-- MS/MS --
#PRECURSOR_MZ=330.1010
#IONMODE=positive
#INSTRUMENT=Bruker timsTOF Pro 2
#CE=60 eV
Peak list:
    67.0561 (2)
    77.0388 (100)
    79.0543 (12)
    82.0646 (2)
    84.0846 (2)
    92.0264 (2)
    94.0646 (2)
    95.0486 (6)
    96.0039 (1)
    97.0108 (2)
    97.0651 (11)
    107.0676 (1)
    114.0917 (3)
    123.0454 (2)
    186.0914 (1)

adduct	[M+H]+
formula	C14H19NO6S
smiles	COc1ccccc1S(=O)(=O)NC(C(=O)O)C1CCOCC1
